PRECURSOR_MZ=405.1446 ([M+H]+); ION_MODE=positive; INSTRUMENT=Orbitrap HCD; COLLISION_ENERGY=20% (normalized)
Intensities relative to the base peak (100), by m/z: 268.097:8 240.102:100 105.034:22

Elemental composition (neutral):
C23H20N2O5
Assigned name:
bentiromide
Assigned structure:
O=C(O)c1ccc(NC(=O)C(Cc2ccc(O)cc2)NC(=O)c2ccccc2)cc1
